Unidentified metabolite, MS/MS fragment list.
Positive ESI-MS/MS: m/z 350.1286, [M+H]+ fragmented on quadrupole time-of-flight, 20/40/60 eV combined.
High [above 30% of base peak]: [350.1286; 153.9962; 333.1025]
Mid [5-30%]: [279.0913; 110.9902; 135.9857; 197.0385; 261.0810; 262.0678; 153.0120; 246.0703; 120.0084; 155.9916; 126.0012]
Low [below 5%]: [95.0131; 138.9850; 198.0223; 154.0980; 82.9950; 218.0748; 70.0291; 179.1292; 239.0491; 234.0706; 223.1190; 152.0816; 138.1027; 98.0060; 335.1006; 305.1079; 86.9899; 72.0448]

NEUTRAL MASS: 349.1209
FORMULA: C15H19N5O3S
RDBE: 9
SMILES: CCCc1n[nH]c(C2CN(C(=O)c3cc(C(N)=O)cs3)CCO2)n1
